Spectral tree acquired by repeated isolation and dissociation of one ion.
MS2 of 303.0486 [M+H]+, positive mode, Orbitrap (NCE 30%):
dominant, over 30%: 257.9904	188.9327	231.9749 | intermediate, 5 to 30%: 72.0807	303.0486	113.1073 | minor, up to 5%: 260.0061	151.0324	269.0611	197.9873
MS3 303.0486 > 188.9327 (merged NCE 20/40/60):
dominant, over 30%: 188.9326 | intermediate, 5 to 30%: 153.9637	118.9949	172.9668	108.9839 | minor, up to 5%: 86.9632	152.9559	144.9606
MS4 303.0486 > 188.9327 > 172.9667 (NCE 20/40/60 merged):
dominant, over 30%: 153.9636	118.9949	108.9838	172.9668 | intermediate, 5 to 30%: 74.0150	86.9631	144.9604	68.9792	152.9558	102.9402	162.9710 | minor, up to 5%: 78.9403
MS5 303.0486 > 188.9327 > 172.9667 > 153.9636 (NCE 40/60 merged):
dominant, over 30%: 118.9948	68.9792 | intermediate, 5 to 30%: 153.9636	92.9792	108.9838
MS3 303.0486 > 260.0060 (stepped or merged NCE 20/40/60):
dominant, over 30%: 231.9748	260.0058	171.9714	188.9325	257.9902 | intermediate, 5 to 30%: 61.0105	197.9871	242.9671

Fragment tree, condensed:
C13H17Cl2N2S+ -(C6H14N2)-> C7H3Cl2S+
C13H17Cl2N2S+ -(C2H5N)-> C11H12Cl2NS+
Question: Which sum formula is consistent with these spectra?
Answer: C13H16Cl2N2S
Question: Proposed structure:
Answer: CCN1CCN(C(=S)c2ccc(Cl)c(Cl)c2)CC1
